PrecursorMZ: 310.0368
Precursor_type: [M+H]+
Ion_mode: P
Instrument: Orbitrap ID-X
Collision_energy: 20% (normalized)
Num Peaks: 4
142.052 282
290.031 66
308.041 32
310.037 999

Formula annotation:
C12H6F3N5S
Can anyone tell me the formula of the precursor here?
C12H7F3N5S+
Neutral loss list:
FH (hydrogen fluoride) to 290.031
Which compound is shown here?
3-[3-(trifluoromethyl)[1,2,4]triazolo[3,4-b][1,3,4]thiadiazol-6-yl]-1H-indole
Predicted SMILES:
FC(F)(F)c1nnc2sc(-c3c[nH]c4ccccc34)nn12
